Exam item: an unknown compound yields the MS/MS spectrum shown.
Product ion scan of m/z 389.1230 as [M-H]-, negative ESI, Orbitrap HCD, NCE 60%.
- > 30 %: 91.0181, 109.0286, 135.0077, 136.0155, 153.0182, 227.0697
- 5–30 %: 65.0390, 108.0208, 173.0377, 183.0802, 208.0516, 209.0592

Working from [M-H]-: M = 389.1230 + 1.0073 = 390.1303 Da.
Searched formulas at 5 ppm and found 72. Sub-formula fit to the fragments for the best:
C21H23FO4S +0.4 ppm, 98%
C13H19FN6O7 +0.9 ppm, 98%
C20H22O8 -3.1 ppm, 98%
Coverage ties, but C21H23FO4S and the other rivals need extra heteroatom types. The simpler C20H22O8 is right (-3.1 ppm; RDBE 10).
Taking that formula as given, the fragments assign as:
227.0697 C14H11O3-, loss of an anhydrohexose (C6H10O5)
209.0592 C14H9O2-, loss of a hexose (C6H12O6)
136.0155 C7H4O3-, loss of C13H17O5
135.0077 C7H3O3-, loss of C13H18O5
109.0286 C6H5O2-, loss of C14H16O6
108.0208 C6H4O2-, loss of C14H17O6
91.0181 C6H3O-, loss of C14H18O7
Parts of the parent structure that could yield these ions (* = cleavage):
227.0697 *Oc1ccc(C(=O)Cc2ccccc2)c(O)c1
209.0592 *c1ccc(C(=O)Cc2ccccc2)c(O)c1
136.0155 *Oc1ccc(C(*)=O)c(O)c1
135.0077 *Oc1ccc(C(*)=O)c(O)c1
Record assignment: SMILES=O=C(Cc1ccccc1)c1ccc(OC2OC(CO)C(O)C(O)C2O)cc1O; formula=C20H22O8
So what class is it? Phenylpropanoids and polyketides > Stilbenes
